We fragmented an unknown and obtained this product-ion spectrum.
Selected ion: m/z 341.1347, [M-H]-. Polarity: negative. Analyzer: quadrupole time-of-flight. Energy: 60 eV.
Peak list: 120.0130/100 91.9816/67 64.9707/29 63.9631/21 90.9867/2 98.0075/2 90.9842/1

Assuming [M-H]-, subtracting the adduct gives 341.1347 + 1.0073 = 342.1420 Da for the neutral.
Accurate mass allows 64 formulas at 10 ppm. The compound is C16H23FN2O3S (+1.9 ppm, 6 rings plus double bonds).
How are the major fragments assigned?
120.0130 C3H6NO2S-, loss of C13H16FNO
91.9816 CH2NO2S-, loss of C15H20FNO
64.9707 HO2S-, loss of C16H21FN2O
63.9631 O2S-, loss of C16H22FN2O
Fragment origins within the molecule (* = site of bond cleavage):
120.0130 *N1CCCS1(=O)=O
Our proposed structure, c1cc(C(NC(=O)CN2CCCS2(=O)=O)C(C)(C)C)ccc1F, matches the formula C16H23FN2O3S.
